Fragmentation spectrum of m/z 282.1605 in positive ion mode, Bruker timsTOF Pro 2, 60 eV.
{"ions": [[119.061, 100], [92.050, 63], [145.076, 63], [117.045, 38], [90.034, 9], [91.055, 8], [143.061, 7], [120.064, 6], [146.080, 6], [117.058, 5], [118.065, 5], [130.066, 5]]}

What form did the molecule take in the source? [M+H]+
Molecular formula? C17H19N3O
Which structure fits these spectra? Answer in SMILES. c1(C)cccc2nc(CNc3cc(CO)ccc3C)cn12
